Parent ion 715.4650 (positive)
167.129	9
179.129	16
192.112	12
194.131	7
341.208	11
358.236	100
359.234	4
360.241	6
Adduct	[2M+H]+
Neutral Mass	357.2277
Formula	C18H27N7O
Fragments	358.236 C18H28N7O+; 341.208 C18H25N6O+; 194.131 C10H16N3O+; 192.112 C10H14N3O+; 179.129 C9H15N4+; 167.129 C8H15N4+
Smiles	Cc1c(C2CNCC2C(=O)N2CCN(c3cnn(C)c3)CC2)cnn1C
Instrument	Bruker timsTOF Pro 2
Collision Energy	60 eV
Ccs	267.0
